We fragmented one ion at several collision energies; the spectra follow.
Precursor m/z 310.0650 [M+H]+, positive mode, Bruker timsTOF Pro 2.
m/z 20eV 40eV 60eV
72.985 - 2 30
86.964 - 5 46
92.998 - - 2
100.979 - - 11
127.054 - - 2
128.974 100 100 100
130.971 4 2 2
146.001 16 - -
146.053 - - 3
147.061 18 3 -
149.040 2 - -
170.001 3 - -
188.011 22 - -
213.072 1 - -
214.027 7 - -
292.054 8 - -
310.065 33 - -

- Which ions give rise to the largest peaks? 188.011 C7H7ClNO3+, 147.061 C10H8F+, 72.985 C3H2Cl+
- Which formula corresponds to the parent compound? C15H13ClFNO3
- Inferred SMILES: C1(O)CC(c2ccc(F)cc2)N(C(=O)c2ccoc2Cl)C1
- Name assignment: 1-(2-chlorofuran-3-carbonyl)-5-(4-fluorophenyl)pyrrolidin-3-ol
